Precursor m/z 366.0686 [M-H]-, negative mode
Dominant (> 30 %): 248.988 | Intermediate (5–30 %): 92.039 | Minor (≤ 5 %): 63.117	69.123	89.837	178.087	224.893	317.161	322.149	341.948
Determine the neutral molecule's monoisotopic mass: 367.0757
Molecular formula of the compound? C16H18ClN3O3S
The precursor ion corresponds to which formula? C16H17ClN3O3S-
In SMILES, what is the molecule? c1nc(-c2ccc(Cl)cc2)sc1CNC(=O)N1CC(O)CC1CO
What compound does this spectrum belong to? (2S,4S)-N-{[2-(4-chlorophenyl)-1,3-thiazol-5-yl]methyl}-4-hydroxy-2-(hydroxymethyl)pyrrolidine-1-carboxamide
Instrument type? Bruker timsTOF Pro 2
CE: 20/40/60 eV combined
CCS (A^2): 212.9
